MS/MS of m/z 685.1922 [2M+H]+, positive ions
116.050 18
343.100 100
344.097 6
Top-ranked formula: C17H12F2N4O2
Report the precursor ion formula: C34H25F4N8O4+
Title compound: 3-[({5-[3-(difluoromethoxy)phenyl]-1,3,4-oxadiazol-2-yl}amino)methyl]benzonitrile
Structure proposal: c1ccc(CNc2nnc(-c3cccc(OC(F)F)c3)o2)cc1C#N
Instrument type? Bruker timsTOF Pro 2
Which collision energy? 40 eV
Collision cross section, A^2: 248.0
